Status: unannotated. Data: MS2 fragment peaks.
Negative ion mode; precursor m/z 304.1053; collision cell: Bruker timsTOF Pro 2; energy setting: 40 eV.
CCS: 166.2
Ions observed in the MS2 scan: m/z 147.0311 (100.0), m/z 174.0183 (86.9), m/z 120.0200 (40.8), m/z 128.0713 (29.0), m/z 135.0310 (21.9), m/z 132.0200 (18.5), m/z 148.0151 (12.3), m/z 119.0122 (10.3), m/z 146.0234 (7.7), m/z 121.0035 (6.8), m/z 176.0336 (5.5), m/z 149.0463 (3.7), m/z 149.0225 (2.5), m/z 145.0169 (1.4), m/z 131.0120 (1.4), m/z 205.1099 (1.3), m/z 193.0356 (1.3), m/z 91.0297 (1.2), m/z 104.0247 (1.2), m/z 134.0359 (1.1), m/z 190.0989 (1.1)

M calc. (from [M-H]-): 304.1053 + 1.0073 = 305.1126 Da
With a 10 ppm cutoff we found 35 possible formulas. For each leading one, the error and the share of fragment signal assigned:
C13H15N5O4 +0.6 ppm, 100%
C11H17F2N5OS +1.3 ppm, 98%
C11H12FN9O -7.6 ppm, 98%
C11H14F3N5O2 +8.6 ppm, 100%
Candidate C13H15N5O4 preferred (+0.6 ppm, RDBE 9); candidates such as C11H14F3N5O2 achieve the same coverage only with more heteroatom kinds.
Given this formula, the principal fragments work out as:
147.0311 C6H3N4O-, loss of C7H11NO3
135.0310 C5H3N4O-, loss of C8H11NO3
132.0200 C6H2N3O-, loss of C7H12N2O3
128.0713 C6H10NO2-, loss of C7H4N4O2
120.0200 C5H2N3O-, loss of C8H12N2O3
Fragment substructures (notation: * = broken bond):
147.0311 *Cn1[nH]cc2c(=O)ncnc1-2
135.0310 *n1[nH]cc2c(=O)ncnc1-2
128.0713 *N1C(C)CCC1C(=O)O
Verdict: CC1CCC(C(=O)O)N1C(=O)Cn1[nH]cc2c(=O)ncnc1-2 (formula C13H15N5O4).
